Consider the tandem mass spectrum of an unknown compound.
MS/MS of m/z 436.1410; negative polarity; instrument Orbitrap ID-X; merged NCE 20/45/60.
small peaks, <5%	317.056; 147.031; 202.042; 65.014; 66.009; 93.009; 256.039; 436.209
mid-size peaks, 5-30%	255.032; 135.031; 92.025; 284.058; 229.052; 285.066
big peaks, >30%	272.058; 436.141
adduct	[M-H]-
precursor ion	C22H19FN5O4-
formula	C22H20FN5O4
smiles	COc1ccc(CCNc2ncc3c(=O)n(-c4cccc(F)c4)c(=O)[nH]c3n2)cc1OC
